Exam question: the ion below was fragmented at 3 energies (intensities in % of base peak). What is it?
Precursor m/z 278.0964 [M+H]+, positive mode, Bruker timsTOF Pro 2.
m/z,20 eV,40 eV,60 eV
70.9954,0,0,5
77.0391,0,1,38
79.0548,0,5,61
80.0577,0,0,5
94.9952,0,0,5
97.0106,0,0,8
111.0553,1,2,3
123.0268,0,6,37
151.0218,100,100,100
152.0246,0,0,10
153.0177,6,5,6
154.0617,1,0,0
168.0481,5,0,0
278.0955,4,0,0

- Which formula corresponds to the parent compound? C13H15N3O2S
- Enter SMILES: c12cc(C(=O)NCCc3nc(C)no3)sc1CCC2
